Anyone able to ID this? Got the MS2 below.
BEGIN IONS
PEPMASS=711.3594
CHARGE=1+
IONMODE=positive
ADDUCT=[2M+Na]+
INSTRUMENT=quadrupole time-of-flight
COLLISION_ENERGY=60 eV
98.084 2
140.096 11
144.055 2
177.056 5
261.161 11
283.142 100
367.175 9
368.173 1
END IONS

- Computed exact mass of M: 344.1848
- Proposed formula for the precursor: C36H48N8NaO6+
- Determine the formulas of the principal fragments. 367.175 C18H24N4NaO3+; 283.142 C15H20N2NaO2+; 261.161 C15H21N2O2+
- Can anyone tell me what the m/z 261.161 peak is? C15H21N2O2+
- Which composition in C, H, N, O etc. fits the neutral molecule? C18H24N4O3
- Anyone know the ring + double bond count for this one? 9
- Substructures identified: amide, tertiary amine, benzene ring, piperazine
- Structure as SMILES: Cc1noc(C2CN(C(=O)COc3ccc(C)c(C)c3)CCN2C)n1
